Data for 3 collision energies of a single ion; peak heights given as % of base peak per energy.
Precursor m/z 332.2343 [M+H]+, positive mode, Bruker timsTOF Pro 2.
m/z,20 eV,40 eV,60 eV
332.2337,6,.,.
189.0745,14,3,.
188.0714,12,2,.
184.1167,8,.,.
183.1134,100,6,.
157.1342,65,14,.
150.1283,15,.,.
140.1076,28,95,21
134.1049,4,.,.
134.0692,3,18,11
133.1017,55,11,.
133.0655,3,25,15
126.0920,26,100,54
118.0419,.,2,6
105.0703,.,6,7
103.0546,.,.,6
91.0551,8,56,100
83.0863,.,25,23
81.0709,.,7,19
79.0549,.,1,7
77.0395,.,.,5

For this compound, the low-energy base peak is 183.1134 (C9H15N2O2+) and the high-energy base peak is 91.0551 (C7H7+).
Which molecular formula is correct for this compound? C19H29N3O2. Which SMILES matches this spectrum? CNC(=O)C1CCC(NC(=O)NC(c2ccccc2)C(C)C)CC1.
